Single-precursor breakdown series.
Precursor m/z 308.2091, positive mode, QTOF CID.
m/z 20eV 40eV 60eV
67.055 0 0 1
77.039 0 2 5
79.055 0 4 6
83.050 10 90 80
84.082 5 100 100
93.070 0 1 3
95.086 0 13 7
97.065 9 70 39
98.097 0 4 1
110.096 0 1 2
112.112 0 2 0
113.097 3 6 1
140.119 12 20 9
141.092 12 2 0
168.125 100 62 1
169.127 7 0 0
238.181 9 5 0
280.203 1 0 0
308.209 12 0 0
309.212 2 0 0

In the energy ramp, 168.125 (C7H14N5+) starts as the base peak and 84.082 (C5H10N+) ends as it.
Adduct: [M+H]+
Assign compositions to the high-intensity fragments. 168.125 C7H14N5+; 141.092 C8H13O2+; 97.065 C6H9O+; 95.086 C7H11+; 84.082 C5H10N+; 83.050 C5H7O+
Candidate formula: C15H25N5O2
SMILES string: CC(C(=O)N1CCCCC1Cc1nn[nH]n1)C1CCOCC1
